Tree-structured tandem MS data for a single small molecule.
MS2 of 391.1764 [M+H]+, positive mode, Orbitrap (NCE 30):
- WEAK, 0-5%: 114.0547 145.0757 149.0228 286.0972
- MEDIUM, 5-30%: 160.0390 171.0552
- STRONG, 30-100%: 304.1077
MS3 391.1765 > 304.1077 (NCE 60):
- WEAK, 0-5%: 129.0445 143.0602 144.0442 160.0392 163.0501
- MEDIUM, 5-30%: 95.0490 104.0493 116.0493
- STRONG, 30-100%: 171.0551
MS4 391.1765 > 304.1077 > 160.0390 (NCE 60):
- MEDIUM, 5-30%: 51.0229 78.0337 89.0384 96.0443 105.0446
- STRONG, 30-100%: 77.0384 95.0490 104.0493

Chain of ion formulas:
C22H23N4O3+ -(C4H9NO)-> C18H14N3O2+ -(C9H8N2)-> C9H6NO2+
Q: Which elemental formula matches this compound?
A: C22H22N4O3
Q: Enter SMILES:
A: Cc1c(NC(=O)c2cnn(-c3ccccc3)c2)cccc1C(=O)N1CCOCC1
